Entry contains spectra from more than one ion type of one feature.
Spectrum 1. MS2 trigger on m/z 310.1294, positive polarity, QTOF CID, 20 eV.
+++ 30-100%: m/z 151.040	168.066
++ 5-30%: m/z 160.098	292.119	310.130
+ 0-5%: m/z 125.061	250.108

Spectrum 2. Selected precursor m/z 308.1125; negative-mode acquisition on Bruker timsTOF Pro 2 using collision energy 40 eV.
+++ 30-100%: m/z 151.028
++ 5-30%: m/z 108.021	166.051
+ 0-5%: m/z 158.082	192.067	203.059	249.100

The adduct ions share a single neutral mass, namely 309.1221 from 310.1294 as [M+H]+; 309.1198 from 308.1125 as [M-H]-.
Question: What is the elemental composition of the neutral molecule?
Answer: C15H19NO6
Question: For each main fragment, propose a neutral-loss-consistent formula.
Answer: from the [M+H]+ precursor, 292.119 C15H18NO5+; 250.108 C13H16NO4+; 168.066 C8H10NO3+; 160.098 C7H14NO3+; 151.040 C8H7O3+
Question: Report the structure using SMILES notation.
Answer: COc1cccc(C(=O)NC2(CC(=O)O)CCOCC2)c1O
Question: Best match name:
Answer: 2-[4-(2-hydroxy-3-methoxybenzamido)oxan-4-yl]acetic acid
